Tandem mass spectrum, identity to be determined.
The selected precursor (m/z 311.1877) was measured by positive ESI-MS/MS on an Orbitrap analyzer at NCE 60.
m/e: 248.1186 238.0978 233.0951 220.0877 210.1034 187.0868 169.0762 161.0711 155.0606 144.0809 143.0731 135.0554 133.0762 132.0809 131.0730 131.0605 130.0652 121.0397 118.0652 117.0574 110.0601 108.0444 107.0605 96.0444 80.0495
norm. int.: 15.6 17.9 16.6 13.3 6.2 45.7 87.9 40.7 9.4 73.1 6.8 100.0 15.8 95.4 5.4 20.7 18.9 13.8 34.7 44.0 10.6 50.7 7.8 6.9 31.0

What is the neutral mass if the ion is [M+H]+? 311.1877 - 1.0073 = 310.1804 Da.
Candidates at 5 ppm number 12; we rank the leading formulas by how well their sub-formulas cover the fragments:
C18H22N4O +3.4 ppm, 93%
C15H23FN4O2 -0.3 ppm, 73%
C16H27N2O2P -1.9 ppm, 73%
C17H27ClN2O -2.5 ppm, 53%
Note: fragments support C18H22N4O best. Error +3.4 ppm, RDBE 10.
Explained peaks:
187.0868 C11H11N2O+, loss of C7H12N2
169.0762 C11H9N2+, loss of C7H14N2O
144.0809 C10H10N+, loss of C8H13N3O
135.0554 C7H7N2O+, loss of C11H16N2
132.0809 C9H10N+, loss of C9H13N3O
117.0574 C8H7N+, loss of C10H16N3O
108.0444 C6H6NO+, loss of C12H17N3
Structural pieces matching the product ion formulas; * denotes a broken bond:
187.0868 *C(=O)c1cccnc1N1CCC(*)CC1
144.0809 *CCC(CC*)c1ccccn1
108.0444 *C(=O)c1cccnc1*
Answer: C18H22N4O, n1ccccc1C1CCN(c2ncccc2C(=O)N(C)C)CC1
